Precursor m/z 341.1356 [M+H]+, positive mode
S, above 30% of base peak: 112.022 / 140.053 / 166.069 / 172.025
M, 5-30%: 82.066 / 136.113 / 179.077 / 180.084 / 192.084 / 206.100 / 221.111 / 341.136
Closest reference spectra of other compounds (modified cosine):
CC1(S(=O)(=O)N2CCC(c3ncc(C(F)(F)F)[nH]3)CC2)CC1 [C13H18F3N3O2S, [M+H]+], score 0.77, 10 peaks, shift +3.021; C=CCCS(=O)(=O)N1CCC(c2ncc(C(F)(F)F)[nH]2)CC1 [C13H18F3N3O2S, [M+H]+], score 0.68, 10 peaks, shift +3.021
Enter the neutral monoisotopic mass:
340.1279
Empirical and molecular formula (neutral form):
C16H24N2O2S2
Precursor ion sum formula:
C16H25N2O2S2+
What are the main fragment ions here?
221.111 C12H17N2S+, 206.100 C12H16NS+, 192.084 C11H14NS+, 179.077 C10H13NS+, 166.069 C9H12NS+, 140.053 C7H10NS+, 112.022 C5H6NS+, 82.066 C5H8N+
Translate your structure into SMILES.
C=C(C)CS(=O)(=O)N1CCC(c2nc3c(s2)CCCC3)CC1
Instrument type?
Bruker timsTOF Pro 2
Energy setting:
40 eV
CCS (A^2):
175.2
